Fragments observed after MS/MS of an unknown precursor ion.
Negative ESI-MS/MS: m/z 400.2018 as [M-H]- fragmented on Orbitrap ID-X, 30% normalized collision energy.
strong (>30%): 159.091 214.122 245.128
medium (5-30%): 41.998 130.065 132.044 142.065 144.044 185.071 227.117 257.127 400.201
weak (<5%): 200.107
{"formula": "C25H27N3O2", "class": "Organic acids and derivatives > Carboxylic acids and derivatives > Amino acids, peptides, and analogues", "smiles": "c1ccc2c(c1)CN(C(CC(C)C)C(=O)N1CCc3[nH]c4ccccc4c3C1)C2=O"}
